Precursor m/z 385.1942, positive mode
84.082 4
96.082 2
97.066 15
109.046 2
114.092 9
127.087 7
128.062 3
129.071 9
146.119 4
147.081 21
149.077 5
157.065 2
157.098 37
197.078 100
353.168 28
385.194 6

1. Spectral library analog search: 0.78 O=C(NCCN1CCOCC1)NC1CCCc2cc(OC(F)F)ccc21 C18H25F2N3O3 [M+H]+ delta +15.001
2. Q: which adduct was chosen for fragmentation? [M+H]+
3. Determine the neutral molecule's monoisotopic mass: 384.1861
4. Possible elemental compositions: C20H30FO4P (+0.9 ppm), C19H26F2N2O4 (+2.2 ppm), C20H33O3PS (-4.9 ppm), C16H28ClF3N4O (-9.0 ppm); 78 CHNOPSFCl formulas within 10 ppm
5. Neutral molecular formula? C19H26F2N2O4
6. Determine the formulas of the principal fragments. 353.168 C18H23F2N2O3+, 197.078 C11H11F2O+, 157.098 C7H13N2O2+
7. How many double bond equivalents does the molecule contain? 7
8. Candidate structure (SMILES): COC1(CNC(=O)NC2CCCc3cc(OC(F)F)ccc32)CCOCC1
9. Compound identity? 1-[6-(difluoromethoxy)-1,2,3,4-tetrahydronaphthalen-1-yl]-3-[(4-methoxyoxan-4-yl)methyl]urea
10. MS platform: Bruker timsTOF Pro 2
11. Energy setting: stepped 20/40/60 eV
12. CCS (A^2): 183.8
